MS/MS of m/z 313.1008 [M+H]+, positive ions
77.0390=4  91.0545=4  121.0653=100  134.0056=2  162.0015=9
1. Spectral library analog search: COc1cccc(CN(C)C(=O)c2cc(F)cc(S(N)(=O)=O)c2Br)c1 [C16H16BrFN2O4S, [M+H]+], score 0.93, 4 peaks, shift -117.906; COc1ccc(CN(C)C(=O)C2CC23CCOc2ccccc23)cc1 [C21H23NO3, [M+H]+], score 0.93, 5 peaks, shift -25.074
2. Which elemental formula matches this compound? C17H16N2O2S
3. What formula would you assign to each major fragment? 162.0015 C8H4NOS+, 121.0653 C8H9O+, 91.0545 C7H7+, 77.0390 C6H5+
4. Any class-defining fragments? 121.0653 = methoxybenzyl; 91.0545 = benzyl/tropylium; 77.0390 = phenyl
5. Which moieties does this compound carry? amide, methoxy, benzene ring, thiazole
6. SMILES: COc1ccc(CN(C)C(=O)c2ccc3ncsc3c2)cc1
7. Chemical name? N-[(4-methoxyphenyl)methyl]-N-methyl-1,3-benzothiazole-6-carboxamide
8. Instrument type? Bruker timsTOF Pro 2
9. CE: 40 eV
10. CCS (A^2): 175.8
